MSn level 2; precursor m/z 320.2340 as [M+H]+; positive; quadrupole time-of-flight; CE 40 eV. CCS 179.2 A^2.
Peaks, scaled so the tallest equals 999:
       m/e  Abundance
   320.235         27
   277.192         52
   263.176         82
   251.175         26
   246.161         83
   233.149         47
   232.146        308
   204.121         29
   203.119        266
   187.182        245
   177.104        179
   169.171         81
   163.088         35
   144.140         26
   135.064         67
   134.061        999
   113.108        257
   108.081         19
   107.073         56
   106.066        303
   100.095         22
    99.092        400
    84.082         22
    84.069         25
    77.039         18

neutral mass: 319.2260
formula: C18H29N3O2
rdbe: 6
groups: amide; alcohol; tertiary amine; pyridine; piperazine
smiles: Cc1ccc(CC(=O)N2CCN(CC(O)C(C)(C)C)CC2)cn1
name: 1-[4-(2-hydroxy-3,3-dimethylbutyl)piperazin-1-yl]-2-(6-methylpyridin-3-yl)ethan-1-one
